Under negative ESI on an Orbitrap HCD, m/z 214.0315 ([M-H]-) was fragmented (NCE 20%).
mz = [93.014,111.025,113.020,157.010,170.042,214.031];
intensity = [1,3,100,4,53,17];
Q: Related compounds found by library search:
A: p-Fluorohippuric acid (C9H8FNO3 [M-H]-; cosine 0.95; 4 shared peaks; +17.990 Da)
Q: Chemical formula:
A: C9H7F2NO3
Q: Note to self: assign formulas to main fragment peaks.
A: 170.042 C8H6F2NO-, 113.020 C6H3F2-
Q: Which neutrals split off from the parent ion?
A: CO2 (carbon dioxide) to 170.042
Q: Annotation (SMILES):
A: O=C(O)CNC(=O)c1cc(F)cc(F)c1
